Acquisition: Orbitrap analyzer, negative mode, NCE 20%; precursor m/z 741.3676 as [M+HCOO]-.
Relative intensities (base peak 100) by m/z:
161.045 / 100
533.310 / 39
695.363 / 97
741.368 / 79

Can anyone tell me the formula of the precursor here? C37H57O15-. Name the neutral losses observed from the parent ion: CH2O2 (formic acid from the adduct) to 695.363. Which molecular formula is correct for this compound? C36H56O13. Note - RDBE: 9. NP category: Terpenoids / Steroids / Cardenolides. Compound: Periplocin. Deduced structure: C1(O)C(O)C(CO)OC(OC2C(C)OC(OC3CCC4(C)C5CCC6(C)C(C7=CC(=O)OC7)CCC6(O)C5CCC4(O)C3)CC2OC)C1O. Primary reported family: Apocynaceae.
